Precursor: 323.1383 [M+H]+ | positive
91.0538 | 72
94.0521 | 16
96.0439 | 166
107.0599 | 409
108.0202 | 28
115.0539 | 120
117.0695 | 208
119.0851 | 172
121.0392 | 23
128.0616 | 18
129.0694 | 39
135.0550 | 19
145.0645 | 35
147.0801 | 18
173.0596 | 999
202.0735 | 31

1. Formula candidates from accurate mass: C19H18N2O3 (-2.2 ppm), C10H20FN6O3P (-2.6 ppm), C13H23ClF4O2 (-3.9 ppm), C12H24ClN4O2P (-4.7 ppm); 24 CHNOPSFCl formulas within 5 ppm
2. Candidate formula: C19H18N2O3
3. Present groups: amide, benzene ring, furan
4. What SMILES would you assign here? CC(=O)Nc1ccc(NC(=O)c2oc3ccc(C)cc3c2C)cc1
5. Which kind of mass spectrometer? Orbitrap ID-X
6. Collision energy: NCE 60%
